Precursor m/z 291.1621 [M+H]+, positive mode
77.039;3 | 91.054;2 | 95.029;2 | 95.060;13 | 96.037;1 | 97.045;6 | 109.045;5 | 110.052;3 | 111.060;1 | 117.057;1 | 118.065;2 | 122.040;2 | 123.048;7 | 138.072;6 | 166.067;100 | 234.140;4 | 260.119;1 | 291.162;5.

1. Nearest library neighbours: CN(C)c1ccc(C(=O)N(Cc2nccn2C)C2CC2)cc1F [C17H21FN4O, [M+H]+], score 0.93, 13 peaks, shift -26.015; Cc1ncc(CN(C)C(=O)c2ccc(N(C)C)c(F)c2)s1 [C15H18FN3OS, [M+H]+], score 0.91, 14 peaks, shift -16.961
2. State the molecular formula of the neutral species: C15H19FN4O
3. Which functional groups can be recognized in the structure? amide, aniline nitrogen, benzene ring, imidazole, aryl fluoride
4. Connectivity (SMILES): CN(Cc1nccn1C)C(=O)c1ccc(N(C)C)cc1F
5. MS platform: Bruker timsTOF Pro 2
6. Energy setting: stepped 20/40/60 eV
7. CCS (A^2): 168.4
